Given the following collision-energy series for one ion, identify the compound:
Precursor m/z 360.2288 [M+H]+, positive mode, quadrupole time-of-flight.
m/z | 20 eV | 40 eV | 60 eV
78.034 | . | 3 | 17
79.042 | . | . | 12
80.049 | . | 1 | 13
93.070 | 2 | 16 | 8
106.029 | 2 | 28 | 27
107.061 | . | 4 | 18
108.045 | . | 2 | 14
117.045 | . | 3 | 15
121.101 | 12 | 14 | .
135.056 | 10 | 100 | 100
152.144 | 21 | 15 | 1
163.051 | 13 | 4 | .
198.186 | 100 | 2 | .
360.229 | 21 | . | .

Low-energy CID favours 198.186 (C12H24NO+), whereas high-energy CID favours 135.056 (C7H7N2O+).
fragments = 198.186 C12H24NO+; 163.051 C8H7N2O2+; 152.144 C10H18N+; 135.056 C7H7N2O+; 121.101 C9H13+; 117.045 C7H5N2+; 108.045 C6H6NO+; 107.061 C6H7N2+
formula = C20H29N3O3
smiles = CCOC1CC(N(C)C(=O)CNC(=O)c2cccnc2)C12CCCCC2
name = N-{3-ethoxyspiro[3.5]nonan-1-yl}-N-methyl-2-[(pyridin-3-yl)formamido]acetamide
